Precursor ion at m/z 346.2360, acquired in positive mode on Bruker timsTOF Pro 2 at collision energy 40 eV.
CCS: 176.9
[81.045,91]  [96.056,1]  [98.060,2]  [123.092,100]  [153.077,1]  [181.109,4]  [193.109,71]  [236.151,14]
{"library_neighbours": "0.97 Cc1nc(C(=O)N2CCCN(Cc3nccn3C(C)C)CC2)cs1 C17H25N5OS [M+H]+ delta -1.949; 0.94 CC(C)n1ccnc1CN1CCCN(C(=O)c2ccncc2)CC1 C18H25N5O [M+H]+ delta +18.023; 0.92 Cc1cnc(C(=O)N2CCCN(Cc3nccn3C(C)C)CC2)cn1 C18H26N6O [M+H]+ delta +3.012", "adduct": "[M+H]+", "formula": "C17H27N7O", "fragments": "193.109 C9H13N4O+; 123.092 C7H11N2+; 81.045 C4H5N2+", "smiles": "CC(C(=O)N1CCCN(Cc2nccn2C(C)C)CC1)n1cncn1"}
